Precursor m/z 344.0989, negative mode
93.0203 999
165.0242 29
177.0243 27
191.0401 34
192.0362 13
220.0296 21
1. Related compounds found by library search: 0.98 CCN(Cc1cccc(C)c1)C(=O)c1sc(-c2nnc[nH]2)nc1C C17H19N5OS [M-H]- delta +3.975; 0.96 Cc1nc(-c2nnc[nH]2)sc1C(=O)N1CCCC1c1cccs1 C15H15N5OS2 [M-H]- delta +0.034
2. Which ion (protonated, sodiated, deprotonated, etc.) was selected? [M-H]-
3. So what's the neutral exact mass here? 345.1060
4. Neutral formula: C16H16FN5OS
5. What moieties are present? amide, benzene ring, thiazole, aryl fluoride
6. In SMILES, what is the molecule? CCN(Cc1cccc(F)c1)C(=O)c1sc(-c2nnc[nH]2)nc1C
7. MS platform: Bruker timsTOF Pro 2
8. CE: 60 eV
9. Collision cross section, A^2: 252.5
